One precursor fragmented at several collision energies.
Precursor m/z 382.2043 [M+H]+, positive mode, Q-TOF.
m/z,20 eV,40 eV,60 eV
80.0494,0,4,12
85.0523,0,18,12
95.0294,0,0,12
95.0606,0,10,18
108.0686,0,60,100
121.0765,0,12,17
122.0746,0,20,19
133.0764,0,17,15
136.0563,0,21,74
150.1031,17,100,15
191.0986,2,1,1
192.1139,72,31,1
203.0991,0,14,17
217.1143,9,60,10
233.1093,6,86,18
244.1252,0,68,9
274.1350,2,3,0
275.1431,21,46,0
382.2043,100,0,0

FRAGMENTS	244.1252 C14H15FN3+; 233.1093 C13H14FN2O+; 217.1143 C13H14FN2+; 203.0991 C12H12FN2+; 192.1139 C10H14N3O+; 150.1031 C8H12N3+; 133.0764 C8H9N2+; 121.0765 C7H9N2+
FORMULA	C21H24FN5O
NAME	3-[1-(2-fluorophenyl)-3,5-dimethyl-1H-pyrazol-4-yl]-4-[(6-methylpyrimidin-4-yl)methyl]morpholine
SMILES	c1cccc(-n2nc(C)c(C3COCCN3Cc3cc(C)ncn3)c2C)c1F
